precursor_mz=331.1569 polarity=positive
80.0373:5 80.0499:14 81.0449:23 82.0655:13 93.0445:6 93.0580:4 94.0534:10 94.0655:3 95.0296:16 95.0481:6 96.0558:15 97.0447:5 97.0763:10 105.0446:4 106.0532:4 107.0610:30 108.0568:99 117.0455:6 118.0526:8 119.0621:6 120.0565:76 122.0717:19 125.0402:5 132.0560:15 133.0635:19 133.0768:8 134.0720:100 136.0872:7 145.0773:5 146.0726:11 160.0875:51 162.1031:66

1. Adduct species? [M+H]+
2. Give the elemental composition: C17H19FN4O2
3. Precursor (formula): C17H20FN4O2+
4. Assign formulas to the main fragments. 162.1031 C9H12N3+; 122.0717 C6H8N3+; 96.0558 C4H6N3+; 95.0296 C6H4F+; 81.0449 C4H5N2+
5. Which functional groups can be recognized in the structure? amide, benzene ring, piperidine, aryl fluoride
6. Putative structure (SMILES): C1(NC(=O)COc2ccc(F)cc2)CCCN(c2cccnn2)C1
7. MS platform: Bruker timsTOF Pro 2
8. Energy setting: 60 eV
9. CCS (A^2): 174.7
